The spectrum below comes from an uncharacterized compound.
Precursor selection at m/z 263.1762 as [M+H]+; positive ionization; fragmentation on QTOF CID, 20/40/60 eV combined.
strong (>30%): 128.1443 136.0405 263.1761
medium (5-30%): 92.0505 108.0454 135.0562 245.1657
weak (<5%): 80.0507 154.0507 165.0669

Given [M+H]+, one obtains M = 263.1762 - 1.0073 = 262.1689 Da.
Tolerance 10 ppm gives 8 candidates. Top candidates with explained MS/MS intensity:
C8H22N8S +0.4 ppm, 67%
C15H22N2O2 +3.0 ppm, 99%
C10H23ClN6 +6.3 ppm, 87%
Anyone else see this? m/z 245.1657 fits C15H21N2O+ from C15H22N2O2 but nothing from C10H23ClN6.
C15H22N2O2 accounts for the largest share of fragment intensity and is selected (+3.0 ppm, RDBE 6).
Main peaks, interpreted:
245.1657 C15H21N2O+, loss of water (H2O)
136.0405 C7H6NO2+, loss of C8H17N
135.0562 C7H7N2O+, loss of C8H16O
128.1443 C8H18N+, loss of C7H5NO2
108.0454 C6H6NO+, loss of C9H17NO
92.0505 C6H6N+, loss of C9H17NO2
80.0507 C5H6N+, loss of C10H17NO2
Annotation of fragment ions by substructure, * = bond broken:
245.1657 *c1c(C)cncc1C(=O)N1CCCCCC1CC
136.0405 *C(=O)c1cncc(C)c1O
128.1443 *N1CCCCCC1CC
108.0454 *c1cncc(C)c1O
The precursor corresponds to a C15H22N2O2 species with structure CCC1CCCCCN1C(=O)c1cncc(C)c1O.
